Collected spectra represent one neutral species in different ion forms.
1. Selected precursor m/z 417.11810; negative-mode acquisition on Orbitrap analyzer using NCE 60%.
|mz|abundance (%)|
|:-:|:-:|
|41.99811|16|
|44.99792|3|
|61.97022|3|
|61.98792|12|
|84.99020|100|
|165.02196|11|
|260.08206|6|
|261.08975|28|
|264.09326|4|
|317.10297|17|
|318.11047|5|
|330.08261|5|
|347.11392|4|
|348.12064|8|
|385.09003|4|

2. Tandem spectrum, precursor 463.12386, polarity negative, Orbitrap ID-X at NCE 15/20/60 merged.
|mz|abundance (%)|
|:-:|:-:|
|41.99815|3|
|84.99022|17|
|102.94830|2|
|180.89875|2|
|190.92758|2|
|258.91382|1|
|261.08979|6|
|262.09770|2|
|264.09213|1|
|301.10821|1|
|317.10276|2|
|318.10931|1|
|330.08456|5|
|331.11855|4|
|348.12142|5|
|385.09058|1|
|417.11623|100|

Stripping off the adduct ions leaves 418.1254 from 417.11810 as [M-H]-, 418.1257 from 463.12386 as [M+HCOO]-.
Molecular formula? C20H17F3N4O3. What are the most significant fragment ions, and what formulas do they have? from the [M-H]- precursor, 385.09003 C19H12F3N4O2-, 347.11392 C19H15N4O3-, 260.08206 C16H10N3O-, 84.99020 CF3O-, 41.99811 CNO-. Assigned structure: O=C(NCCO)c1cccc(-c2cc(Nc3ccc(OC(F)(F)F)cc3)ncn2)c1. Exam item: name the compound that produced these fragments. GNF-5.
